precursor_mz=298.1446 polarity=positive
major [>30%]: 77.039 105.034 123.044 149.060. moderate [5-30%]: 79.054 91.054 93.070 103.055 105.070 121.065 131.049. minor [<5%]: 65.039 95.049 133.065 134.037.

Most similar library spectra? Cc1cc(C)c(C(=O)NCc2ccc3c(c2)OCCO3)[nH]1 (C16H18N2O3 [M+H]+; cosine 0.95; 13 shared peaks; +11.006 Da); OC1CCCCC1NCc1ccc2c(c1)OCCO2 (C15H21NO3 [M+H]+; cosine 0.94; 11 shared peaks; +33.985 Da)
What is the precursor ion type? [M+H]+
Theoretical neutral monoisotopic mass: 297.1365
Give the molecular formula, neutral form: C18H19NO3
Which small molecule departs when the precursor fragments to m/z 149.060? C9H11NO
Structure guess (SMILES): Cc1ccc(C(=O)NCc2ccc3c(c2)OCCO3)c(C)c1
MS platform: Bruker timsTOF Pro 2
Which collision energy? 60 eV
Collision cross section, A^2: 174.5
